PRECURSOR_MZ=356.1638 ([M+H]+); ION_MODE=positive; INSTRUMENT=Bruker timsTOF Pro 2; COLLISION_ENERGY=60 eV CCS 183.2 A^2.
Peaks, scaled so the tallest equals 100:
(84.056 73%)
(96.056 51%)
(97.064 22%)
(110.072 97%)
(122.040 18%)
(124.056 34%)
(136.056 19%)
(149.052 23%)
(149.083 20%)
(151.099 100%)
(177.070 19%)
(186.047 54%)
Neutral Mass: 355.1557
Formula: C17H18FN7O
Fragments: 186.047 C10H5FN3+; 96.056 C4H6N3+; 84.056 C3H6N3+
Smiles: n12c(C)nnc1CN(C)C(C(=O)Nc1c[nH]nc1-c1ccccc1F)C2
